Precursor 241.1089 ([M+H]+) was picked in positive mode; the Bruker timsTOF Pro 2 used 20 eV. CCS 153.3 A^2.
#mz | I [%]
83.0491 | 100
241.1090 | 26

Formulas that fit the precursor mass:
C5H14ClFN8 (+0.9 ppm), C13H12N4O (+2.1 ppm), C10H18F2O2S (+8.6 ppm); 14 CHNOPSFCl formulas within 10 ppm
Predicted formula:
C13H12N4O
Structure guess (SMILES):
CC1(c2nc(-c3n[nH]c4ccccc34)no2)CC1
